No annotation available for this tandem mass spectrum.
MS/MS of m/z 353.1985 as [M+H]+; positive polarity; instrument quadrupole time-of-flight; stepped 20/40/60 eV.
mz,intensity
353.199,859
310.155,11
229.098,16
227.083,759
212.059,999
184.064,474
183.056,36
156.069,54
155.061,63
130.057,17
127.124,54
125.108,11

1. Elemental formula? C20H24N4O2
2. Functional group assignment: amide; methoxy; tertiary amine; aniline nitrogen; benzene ring; pyridine; piperazine
3. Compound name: N-(2-methoxyphenyl)-3-{octahydropyrrolo[1,2-a]pyrazine-2-carbonyl}pyridin-2-amine
4. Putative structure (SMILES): COc1ccccc1Nc1ncccc1C(=O)N1CCN2CCCC2C1
